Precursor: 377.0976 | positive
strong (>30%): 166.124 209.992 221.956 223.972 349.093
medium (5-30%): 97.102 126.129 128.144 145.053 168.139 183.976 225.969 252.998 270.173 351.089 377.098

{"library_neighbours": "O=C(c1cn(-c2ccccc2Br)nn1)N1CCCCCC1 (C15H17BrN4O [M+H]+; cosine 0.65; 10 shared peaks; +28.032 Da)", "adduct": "[M+H]+", "formula": "C17H21BrN4O", "fragments": "128.144 C8H18N+; 126.129 C8H16N+; 97.102 C7H13+", "rdbe": "9", "smiles": "CN(CC1CCCCC1)C(=O)c1cn(-c2ccccc2Br)nn1", "instrument": "Bruker timsTOF Pro 2", "collision_energy": "20 eV", "ccs": "178.8"}
